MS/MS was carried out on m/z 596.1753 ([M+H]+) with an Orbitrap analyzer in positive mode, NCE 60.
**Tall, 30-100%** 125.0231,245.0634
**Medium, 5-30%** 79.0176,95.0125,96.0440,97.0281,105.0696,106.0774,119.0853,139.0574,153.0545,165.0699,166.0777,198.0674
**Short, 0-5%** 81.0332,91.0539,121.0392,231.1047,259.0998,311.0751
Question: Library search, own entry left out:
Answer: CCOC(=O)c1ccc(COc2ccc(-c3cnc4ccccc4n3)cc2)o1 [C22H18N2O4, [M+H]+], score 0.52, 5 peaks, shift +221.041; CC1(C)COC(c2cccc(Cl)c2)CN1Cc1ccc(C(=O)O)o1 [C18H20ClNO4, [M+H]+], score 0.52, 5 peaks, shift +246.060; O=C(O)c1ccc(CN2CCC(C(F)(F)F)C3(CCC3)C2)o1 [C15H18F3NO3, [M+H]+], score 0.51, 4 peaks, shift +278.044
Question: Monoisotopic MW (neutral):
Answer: 595.1698
Question: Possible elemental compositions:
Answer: C25H33Cl2F6NO4 (-1.8 ppm), C21H29Cl2F6N7O2 (+2.7 ppm), C31H33NO7S2 (-3.1 ppm), C18H38ClF3N3O9PS (-4.5 ppm); 371 CHNOPSFCl formulas within 5 ppm
Question: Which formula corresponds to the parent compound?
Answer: C31H33NO7S2
Question: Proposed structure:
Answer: CCOC(=O)c1ccc(CN(Cc2ccc(-c3cccc(S(C)(=O)=O)c3)cc2)S(=O)(=O)c2c(C)cc(C)cc2C)o1
